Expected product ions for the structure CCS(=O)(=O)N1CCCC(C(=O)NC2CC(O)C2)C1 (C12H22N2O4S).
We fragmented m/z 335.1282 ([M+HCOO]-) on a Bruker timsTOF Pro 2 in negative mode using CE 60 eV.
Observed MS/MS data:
97.0748   4 | 98.0612   2 "C5H8NO-" | 108.0120   8 "C2H6NO2S-" | 127.0867   100 "C6H11N2O-" | 148.0430   35 "C5H10NO2S-" |
189.0720   4 "C7H13N2O2S-"
